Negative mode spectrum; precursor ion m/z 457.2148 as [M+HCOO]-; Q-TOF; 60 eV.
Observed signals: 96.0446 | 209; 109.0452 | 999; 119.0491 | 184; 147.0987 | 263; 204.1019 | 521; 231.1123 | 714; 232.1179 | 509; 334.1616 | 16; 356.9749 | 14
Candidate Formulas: C24H29FN2O3 (+0.9 ppm), C12H29F5N8S (+2.4 ppm), C14H33ClN8O2S (+7.3 ppm); 85 CHNOPSFCl formulas within 10 ppm
Formula: C24H29FN2O3
Fragments: 231.1123 C13H15N2O2-, 204.1019 C12H14NO2-, 109.0452 C7H6F-
Smiles: c1(CC2(O)CCN(C(=O)NC3CCOC(c4ccccc4)C3)CC2)ccc(F)cc1
